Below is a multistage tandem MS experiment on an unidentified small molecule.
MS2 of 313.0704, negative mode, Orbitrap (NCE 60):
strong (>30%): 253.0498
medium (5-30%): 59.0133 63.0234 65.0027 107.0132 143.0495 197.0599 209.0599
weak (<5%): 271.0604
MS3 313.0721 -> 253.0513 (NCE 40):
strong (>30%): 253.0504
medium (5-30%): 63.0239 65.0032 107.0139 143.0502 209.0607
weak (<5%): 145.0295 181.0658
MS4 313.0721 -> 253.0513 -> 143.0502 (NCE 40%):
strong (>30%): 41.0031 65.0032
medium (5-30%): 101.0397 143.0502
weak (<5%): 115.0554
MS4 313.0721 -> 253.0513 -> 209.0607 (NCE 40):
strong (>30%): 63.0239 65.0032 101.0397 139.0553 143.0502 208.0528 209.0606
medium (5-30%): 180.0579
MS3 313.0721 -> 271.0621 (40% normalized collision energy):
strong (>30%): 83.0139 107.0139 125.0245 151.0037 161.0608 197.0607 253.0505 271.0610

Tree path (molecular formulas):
C17H13O6- -(C2H4O2)-> C15H9O4- -(C5H2O3)-> C10H7O-
C17H13O6- -(C2H4O2)-> C15H9O4- -(CO2)-> C14H9O2-
C17H13O6- -(C2H2O)-> C15H11O5-
- State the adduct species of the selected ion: [M-H]-
- What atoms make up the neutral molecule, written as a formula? C17H14O6
- Which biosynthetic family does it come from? Shikimates and Phenylpropanoids; Flavonoids
- Give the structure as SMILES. CC(=O)OC1C(=O)c2c(O)cc(O)cc2OC1c1ccccc1
- Name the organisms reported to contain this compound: Populus yunnanensis, Populus tristis, Populus trichocarpa, among others
